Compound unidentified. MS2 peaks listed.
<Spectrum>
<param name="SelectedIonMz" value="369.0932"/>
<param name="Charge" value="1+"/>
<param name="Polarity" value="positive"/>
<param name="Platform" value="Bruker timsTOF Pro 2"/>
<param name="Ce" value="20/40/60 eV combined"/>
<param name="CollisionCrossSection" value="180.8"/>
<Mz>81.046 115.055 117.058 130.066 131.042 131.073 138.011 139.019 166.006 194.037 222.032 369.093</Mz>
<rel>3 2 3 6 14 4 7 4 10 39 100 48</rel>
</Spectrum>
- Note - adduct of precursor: [M+H]+
- Elemental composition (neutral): C16H15ClF2N4O2
- Best-matching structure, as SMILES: O=C(NCc1nccn1C(F)F)c1cc(N2CCCC2=O)ccc1Cl
